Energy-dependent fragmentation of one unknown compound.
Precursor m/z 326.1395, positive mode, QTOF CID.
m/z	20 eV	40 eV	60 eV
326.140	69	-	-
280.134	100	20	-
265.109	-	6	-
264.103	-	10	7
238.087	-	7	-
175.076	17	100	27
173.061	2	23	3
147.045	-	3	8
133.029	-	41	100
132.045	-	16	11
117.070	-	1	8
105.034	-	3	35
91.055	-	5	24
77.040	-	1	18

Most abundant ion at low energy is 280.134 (C18H18NO2+); at high energy it is 133.029 (C8H5O2+).
Precursor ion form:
[M+H]+
Give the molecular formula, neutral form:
C19H19NO4
What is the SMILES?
CC1(C)COc2c(C(=O)Nc3cccc(CC(=O)O)c3)cccc21
